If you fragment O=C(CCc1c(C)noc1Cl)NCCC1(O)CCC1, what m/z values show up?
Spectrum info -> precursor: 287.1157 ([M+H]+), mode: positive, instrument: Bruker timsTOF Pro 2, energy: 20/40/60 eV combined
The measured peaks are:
#m/z;INTENSITY
68.0508;142
77.0392;140
79.0536;350
81.0698;1000
84.0441;140
98.0954;307
111.0579;197
130.0054;269
144.0202;126
148.1147;193
172.0188;341
174.0102;226
175.0158;128
189.0425;158
190.0497;117
203.0474;193
269.1061;661
